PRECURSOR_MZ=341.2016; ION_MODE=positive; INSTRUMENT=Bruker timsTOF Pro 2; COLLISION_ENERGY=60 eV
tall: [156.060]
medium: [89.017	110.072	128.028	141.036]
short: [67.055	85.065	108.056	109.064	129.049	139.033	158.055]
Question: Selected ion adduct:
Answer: [M+H]+
Question: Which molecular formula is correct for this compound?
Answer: C16H28N4O2S
Question: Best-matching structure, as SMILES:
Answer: CSc1nnc(CCCNC(=O)C2CCOCC2)n1CC(C)C
